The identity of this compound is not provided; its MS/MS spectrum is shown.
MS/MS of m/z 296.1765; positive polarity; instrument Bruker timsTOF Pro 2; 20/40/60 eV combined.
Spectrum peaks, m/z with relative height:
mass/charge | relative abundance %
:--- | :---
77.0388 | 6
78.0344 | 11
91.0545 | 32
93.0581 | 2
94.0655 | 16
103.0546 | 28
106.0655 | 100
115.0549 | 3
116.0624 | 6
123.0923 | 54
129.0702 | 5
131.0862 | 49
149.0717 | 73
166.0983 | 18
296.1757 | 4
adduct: [M+H]+
formula: C18H21N3O
smiles: O=C(NCCc1ccccn1)NC1(c2ccccc2)CCC1
